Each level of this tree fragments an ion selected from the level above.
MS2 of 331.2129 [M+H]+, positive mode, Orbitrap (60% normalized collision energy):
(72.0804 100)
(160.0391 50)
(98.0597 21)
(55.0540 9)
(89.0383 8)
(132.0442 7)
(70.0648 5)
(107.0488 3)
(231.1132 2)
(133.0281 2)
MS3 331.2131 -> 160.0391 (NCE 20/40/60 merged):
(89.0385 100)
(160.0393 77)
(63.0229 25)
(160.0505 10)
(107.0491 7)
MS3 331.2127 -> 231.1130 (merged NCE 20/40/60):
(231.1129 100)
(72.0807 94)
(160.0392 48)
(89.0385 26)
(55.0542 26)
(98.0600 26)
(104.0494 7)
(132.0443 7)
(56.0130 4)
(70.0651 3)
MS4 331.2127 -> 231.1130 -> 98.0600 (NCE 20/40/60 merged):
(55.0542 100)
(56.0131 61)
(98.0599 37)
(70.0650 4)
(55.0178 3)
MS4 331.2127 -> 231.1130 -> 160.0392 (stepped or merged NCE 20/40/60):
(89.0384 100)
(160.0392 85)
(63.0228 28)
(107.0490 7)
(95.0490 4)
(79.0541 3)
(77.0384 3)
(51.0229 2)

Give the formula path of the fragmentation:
C18H27N4O2+ -(C9H21N3)-> C9H6NO2+
C18H27N4O2+ -(C5H12N2)-> C13H15N2O2+ -(C8H7NO)-> C5H8NO+
C18H27N4O2+ -(C5H12N2)-> C13H15N2O2+ -(C4H9N)-> C9H6NO2+
1. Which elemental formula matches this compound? C18H26N4O2
2. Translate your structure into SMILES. CN1CCN(C(=O)c2ccc(CNC(=O)N3CCCC3)cc2)CC1
